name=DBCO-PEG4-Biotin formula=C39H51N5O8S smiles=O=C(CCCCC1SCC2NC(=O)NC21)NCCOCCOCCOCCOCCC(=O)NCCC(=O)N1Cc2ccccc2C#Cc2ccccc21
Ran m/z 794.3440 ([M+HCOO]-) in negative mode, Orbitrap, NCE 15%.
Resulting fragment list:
418.200 ... 100
489.238 ... 16
748.337 ... 30
